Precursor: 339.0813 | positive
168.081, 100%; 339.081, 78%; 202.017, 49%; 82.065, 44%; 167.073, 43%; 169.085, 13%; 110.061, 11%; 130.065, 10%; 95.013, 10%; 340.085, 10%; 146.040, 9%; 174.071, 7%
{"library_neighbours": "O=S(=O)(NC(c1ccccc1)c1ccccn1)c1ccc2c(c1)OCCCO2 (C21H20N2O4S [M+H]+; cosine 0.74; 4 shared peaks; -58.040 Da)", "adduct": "[M+H]+", "formula": "C15H15FN2O4S", "smiles": "CN(C)S(=O)(=O)c1cc(C(=O)N2CCc3ccc(F)cc32)co1", "instrument": "Bruker timsTOF Pro 2", "collision_energy": "stepped 20/40/60 eV", "ccs": "247.2"}
